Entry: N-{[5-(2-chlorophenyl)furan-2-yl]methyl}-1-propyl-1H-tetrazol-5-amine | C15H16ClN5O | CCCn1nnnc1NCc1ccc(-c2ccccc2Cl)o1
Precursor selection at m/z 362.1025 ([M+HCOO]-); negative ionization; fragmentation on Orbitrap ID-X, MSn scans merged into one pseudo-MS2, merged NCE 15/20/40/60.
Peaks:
data = [(42.0095,1.00),(44.9977,0.30),(316.0969,1.00)]
